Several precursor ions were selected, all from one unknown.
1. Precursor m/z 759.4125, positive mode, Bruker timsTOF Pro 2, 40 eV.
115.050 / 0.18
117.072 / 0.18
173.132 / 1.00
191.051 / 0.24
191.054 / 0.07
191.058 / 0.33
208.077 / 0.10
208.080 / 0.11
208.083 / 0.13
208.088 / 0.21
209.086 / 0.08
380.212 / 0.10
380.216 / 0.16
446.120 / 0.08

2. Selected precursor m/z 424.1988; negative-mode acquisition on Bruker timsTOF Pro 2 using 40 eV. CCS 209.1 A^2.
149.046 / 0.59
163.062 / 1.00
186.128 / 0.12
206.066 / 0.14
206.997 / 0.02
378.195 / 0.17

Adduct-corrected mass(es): 379.2026 from 759.4125 as [2M+H]+; 379.2006 from 424.1988 as [M+HCOO]-.
1. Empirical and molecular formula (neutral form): C21H25N5O2
2. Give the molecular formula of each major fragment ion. from the [M+HCOO]- precursor, 378.195 C21H24N5O2-; 186.128 C13H16N-; 163.062 C7H7N4O-; 149.046 C6H5N4O-
3. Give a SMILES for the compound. C1(NC(=O)Cn2cnc3c(cnn3C)c2=O)CC(C)(C)CCc2ccccc21
